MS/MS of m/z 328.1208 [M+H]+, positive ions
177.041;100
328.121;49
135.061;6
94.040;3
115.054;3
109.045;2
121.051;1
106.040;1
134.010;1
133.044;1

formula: C16H14FN5O2
smiles: Fc1ccccc1C1CN(C(=O)c2nn(C)c3c(=O)[nH]cnc23)C1
instrument: Bruker timsTOF Pro 2
collision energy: 20/40/60 eV combined
ccs: 173.2
